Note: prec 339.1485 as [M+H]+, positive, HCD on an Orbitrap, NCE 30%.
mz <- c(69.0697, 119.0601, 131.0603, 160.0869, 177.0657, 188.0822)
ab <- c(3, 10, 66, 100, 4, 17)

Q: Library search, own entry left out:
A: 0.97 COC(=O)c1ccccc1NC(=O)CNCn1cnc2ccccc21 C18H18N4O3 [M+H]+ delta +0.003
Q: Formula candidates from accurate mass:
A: C15H22N4O3S (-0.1 ppm), C12H23FN4O4S (-3.5 ppm), C17H23ClF4 (-3.6 ppm); 24 CHNOPSFCl formulas within 5 ppm
Q: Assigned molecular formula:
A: C15H22N4O3S
Q: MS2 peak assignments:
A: 160.0869 C9H10N3+; 69.0697 C5H9+
